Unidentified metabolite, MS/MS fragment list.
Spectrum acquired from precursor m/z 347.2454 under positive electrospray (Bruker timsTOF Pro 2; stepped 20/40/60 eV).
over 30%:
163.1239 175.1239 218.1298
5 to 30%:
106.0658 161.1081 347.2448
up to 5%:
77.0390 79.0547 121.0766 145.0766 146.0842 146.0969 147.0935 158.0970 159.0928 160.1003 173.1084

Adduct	[M+H]+
Neutral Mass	346.2369
Precursor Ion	C19H31N4O2+
Fragments	218.1298 C12H16N3O+, 175.1239 C11H15N2+, 163.1239 C10H15N2+
Formula	C19H30N4O2
Groups	methoxy, urea, pyridine, pyrrolidine
Smiles	COCC1(CNC(=O)NCc2ccc(C)nc2N2CCCC2)CCC1
